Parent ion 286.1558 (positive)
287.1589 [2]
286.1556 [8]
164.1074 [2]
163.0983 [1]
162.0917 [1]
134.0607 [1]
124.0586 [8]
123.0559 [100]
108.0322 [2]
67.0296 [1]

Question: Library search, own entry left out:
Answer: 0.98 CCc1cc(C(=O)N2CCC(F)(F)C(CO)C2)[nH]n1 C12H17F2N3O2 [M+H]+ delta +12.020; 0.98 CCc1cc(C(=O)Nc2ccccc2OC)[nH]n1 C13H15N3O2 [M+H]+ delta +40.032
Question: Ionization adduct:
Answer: [M+H]+
Question: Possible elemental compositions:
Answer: C9H19N9S (+0.4 ppm), C11H22F3N3S (-0.5 ppm), C10H25Cl2N5 (-0.6 ppm), C16H19N3O2 (+2.8 ppm), C8H23N5O4S (+5.1 ppm); 21 CHNOPSFCl formulas within 10 ppm
Question: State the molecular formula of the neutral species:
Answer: C16H19N3O2
Question: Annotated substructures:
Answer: amide; benzene ring; pyrazole
Question: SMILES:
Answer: CCc1cc(C(=O)N2CC(C)Oc3cc(C)ccc32)[nH]n1
Question: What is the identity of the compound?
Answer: 4-(3-ethyl-1H-pyrazole-5-carbonyl)-2,7-dimethyl-3,4-dihydro-2H-1,4-benzoxazine
Question: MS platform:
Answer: Bruker timsTOF Pro 2
Question: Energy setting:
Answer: stepped 20/40/60 eV
Question: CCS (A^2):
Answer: 165.9
